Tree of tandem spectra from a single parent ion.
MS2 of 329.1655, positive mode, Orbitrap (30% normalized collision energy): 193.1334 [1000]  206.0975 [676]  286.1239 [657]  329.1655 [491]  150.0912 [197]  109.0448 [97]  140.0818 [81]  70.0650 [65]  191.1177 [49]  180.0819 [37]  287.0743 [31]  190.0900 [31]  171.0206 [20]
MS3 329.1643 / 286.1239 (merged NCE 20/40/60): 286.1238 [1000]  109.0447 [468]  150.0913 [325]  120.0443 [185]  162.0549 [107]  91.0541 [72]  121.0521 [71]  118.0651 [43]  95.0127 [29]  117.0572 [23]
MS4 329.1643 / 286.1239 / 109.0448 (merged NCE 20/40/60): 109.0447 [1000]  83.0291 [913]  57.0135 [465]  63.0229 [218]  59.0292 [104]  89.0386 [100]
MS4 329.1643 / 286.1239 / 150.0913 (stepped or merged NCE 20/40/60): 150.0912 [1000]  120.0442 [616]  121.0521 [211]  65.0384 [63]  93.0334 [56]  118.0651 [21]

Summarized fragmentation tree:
C19H22FN2O2+, minus C2H5N gives C17H17FNO2+, minus C10H11NO2 gives C7H6F+
C19H22FN2O2+, minus C2H5N gives C17H17FNO2+, minus C8H5FO gives C9H12NO+
What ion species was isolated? [M+H]+. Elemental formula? C19H21FN2O2. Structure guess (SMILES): COc1ccccc1N1CCN(C(=O)Cc2cccc(F)c2)CC1.
